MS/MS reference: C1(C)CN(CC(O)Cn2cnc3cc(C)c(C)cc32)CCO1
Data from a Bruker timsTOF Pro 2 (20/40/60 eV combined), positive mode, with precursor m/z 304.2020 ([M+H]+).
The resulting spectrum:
84.082 <56> [C5H10N+] 96.082 <37> [C6H10N+] 99.069 <24> [C5H9NO+] 114.092 <608> [C6H12NO+] 158.118 <999> [C8H16NO2+] 161.108 <26> [C10H13N2+] 304.202 <962> [C17H26N3O2+]
CCS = 179.6
